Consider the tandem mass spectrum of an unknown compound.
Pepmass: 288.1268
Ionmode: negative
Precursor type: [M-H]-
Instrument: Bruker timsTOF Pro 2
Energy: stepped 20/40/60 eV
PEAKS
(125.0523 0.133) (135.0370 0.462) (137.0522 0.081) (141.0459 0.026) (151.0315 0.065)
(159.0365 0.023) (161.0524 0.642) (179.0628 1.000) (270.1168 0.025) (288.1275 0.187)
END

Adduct [M-H]- -> M = 288.1268 + 1.0073 = 289.1341 Da
Formula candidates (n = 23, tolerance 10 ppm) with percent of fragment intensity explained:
C14H16FN5O +0.7 ppm, 100%
C13H23NO4S -2.4 ppm, 80%
C11H17F2N5O2 -3.3 ppm, 71%
Fragments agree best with C14H16FN5O, which has 9 rings plus double bonds and a +0.7 ppm error.
Peak-by-peak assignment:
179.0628 C9H8FN2O-, loss of C5H7N3
161.0524 C9H6FN2-, loss of C5H9N3O
137.0522 C7H6FN2-, loss of C7H9N3O
135.0370 C7H4FN2-, loss of C7H11N3O
125.0523 C6H6FN2-, loss of C8H9N3O
Here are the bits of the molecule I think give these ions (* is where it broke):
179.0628 *N1CCC(=O)Nc2cc(F)ccc21
Verdict: c1cc2c(cc1F)NC(=O)CCN2Cc1n[nH]c(CC)n1 (formula C14H16FN5O).
